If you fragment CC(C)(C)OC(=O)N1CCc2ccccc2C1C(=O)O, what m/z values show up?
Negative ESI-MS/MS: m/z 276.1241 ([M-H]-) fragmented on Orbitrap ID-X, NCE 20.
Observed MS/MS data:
strong (>30%): 130.0654 146.0603
medium (5-30%): 73.0652 117.0550 119.0495 175.0629 176.0707 232.1331
weak (<5%): 41.9981 57.0340 75.9796 128.0500 133.0500 158.0603 246.1126
